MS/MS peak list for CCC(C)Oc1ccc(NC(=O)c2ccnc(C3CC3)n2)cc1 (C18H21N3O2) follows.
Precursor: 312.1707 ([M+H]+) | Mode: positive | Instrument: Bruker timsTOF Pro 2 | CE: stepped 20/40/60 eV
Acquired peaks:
mass	RelativeIntensity	label
312.171	100	C18H22N3O2+
119.061	52	C7H7N2+
238.098	29	C14H12N3O+
256.108	11	C14H14N3O2+
109.053	7	C6H7NO+
92.050	7	C6H6N+
294.161	6	C18H20N3O+
228.114	5	C13H14N3O+
189.066	4
121.075	3	C7H9N2+
161.071	3
245.129	3
172.040	2
CCS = 191.0
